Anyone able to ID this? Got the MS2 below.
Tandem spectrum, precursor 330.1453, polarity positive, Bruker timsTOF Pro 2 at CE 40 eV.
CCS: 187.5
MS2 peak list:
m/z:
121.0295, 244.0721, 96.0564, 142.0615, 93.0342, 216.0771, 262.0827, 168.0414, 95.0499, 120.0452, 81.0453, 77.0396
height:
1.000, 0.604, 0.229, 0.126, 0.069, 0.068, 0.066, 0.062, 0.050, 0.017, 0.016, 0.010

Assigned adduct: [M+H]+. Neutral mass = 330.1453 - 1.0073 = 329.1380 Da.
Against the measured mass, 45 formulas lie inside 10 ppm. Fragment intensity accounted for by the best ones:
C10H19N9O2S -0.7 ppm, 100%
C17H19N3O4 +1.4 ppm, 100%
C15H24NO5P -3.6 ppm, 100%
Rather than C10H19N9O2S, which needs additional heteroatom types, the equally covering C17H19N3O4 is selected (+1.4 ppm, RDBE 10).
Interpreting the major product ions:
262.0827 C12H12N3O4+, loss of C5H8
244.0721 C12H10N3O3+, loss of C5H10O
216.0771 C11H10N3O2+, loss of C6H10O2
168.0414 C6H6N3O3+, loss of C11H14O
142.0615 C5H8N3O2+, loss of C12H12O2
121.0295 C7H5O2+, loss of C10H15N3O2
96.0564 C4H6N3+, loss of C13H14O4
95.0499 C6H7O+, loss of C11H13N3O3
93.0342 C6H5O+, loss of C11H15N3O3
Candidate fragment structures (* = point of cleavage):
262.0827 *Oc1ccc(C(=O)Nc2ccn(CC(=O)O)n2)cc1
244.0721 *c1ccc(C(=O)Nc2ccn(CC(=O)O)n2)cc1
216.0771 *Cn1ccc(NC(=O)c2ccc(O*)cc2)n1
168.0414 *C(=O)Nc1ccn(CC(=O)O)n1
Everything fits 2-{3-[4-(cyclopentyloxy)benzamido]-1H-pyrazol-1-yl}acetic acid, C17H19N3O4, SMILES O=C(O)Cn1ccc(NC(=O)c2ccc(OC3CCCC3)cc2)n1.
